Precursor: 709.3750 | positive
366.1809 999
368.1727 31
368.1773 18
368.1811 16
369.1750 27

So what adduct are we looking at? [2M+Na]+
MolecularFormula: C16H29N3O3S
Ring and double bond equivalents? 4
Instrument: Bruker timsTOF Pro 2
CE: 60 eV
Collision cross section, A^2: 274.6
